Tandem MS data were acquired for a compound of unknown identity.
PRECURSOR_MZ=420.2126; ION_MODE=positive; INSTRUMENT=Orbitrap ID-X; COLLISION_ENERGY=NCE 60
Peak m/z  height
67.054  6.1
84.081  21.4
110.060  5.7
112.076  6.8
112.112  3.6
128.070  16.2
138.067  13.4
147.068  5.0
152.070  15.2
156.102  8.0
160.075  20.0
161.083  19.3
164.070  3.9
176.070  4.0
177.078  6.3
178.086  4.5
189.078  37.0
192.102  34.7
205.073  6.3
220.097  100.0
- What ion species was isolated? [M+H]+
- Note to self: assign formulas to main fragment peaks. 220.097 C12H14NO3+, 192.102 C11H14NO2+, 189.078 C11H11NO2+, 160.075 C10H10NO+, 84.081 C5H10N+
- Formula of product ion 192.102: C11H14NO2+
- Diagnostic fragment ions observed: 84.081 = tetrahydropyridinium (piperidine type)
- What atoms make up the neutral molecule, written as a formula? C21H29N3O6
- Double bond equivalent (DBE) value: 9
- Structural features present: ester, lactam, methoxy, urea, benzene ring, piperidine
- Which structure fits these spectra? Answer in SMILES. CCOC(=O)C1CCN(C(=O)NC2CC(=O)N(c3ccc(OC)c(OC)c3)C2)CC1
